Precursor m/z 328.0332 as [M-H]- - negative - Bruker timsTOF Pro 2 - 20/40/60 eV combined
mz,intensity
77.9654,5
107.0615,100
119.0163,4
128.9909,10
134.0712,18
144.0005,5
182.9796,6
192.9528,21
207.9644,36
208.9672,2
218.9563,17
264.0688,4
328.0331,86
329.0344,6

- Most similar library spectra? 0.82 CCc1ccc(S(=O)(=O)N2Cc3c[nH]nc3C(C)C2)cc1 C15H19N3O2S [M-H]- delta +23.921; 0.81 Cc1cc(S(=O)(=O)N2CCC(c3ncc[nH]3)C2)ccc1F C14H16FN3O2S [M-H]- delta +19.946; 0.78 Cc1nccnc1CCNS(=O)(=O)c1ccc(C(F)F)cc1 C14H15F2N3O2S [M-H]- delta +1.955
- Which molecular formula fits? C13H13ClFN3O2S
- Elemental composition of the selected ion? C13H12ClFN3O2S-
- SMILES: CC1CN(S(=O)(=O)c2cc(F)ccc2Cl)Cc2c[nH]nc21
